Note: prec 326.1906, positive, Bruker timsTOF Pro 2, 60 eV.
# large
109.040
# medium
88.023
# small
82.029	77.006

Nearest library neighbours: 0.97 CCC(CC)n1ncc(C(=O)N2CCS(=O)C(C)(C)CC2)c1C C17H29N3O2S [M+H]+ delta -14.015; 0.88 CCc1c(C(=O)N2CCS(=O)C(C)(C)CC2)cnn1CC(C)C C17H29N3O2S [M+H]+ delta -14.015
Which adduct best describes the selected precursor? [M+H]+
Formula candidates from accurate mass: C16H27N3O2S (+2.8 ppm), C12H27N3O7 (-4.8 ppm), C13H31N3O2S2 (-7.5 ppm), C11H25F2N7S (-8.3 ppm); 26 CHNOPSFCl formulas within 10 ppm
Which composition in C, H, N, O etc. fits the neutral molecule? C16H27N3O2S
Product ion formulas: 109.040 C5H5N2O+; 88.023 C3H6NS+
Anyone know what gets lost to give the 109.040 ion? C11H23NOS
Calc. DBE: 5
Resolved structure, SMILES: Cc1nn(C(C)(C)C)cc1C(=O)N1CCS(=O)C(C)(C)CC1
